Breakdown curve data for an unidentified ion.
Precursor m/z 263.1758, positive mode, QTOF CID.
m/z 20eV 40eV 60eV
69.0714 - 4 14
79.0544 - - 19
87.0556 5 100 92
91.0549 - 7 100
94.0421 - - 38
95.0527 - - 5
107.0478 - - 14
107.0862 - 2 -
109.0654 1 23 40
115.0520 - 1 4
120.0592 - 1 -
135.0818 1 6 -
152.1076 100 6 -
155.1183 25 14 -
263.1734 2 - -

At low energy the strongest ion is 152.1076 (C9H14NO+), but at high energy 91.0549 (C7H7+) outgrows it.
adduct	[M+H]+
fragments	155.1183 C8H15N2O+; 152.1076 C9H14NO+; 109.0654 C7H9O+; 107.0478 C7H7O+; 94.0421 C6H6O+; 91.0549 C7H7+; 87.0556 C3H7N2O+; 79.0544 C6H7+
formula	C15H22N2O2
smiles	Cc1cccc(OCCNC(=O)NC2CCCC2)c1
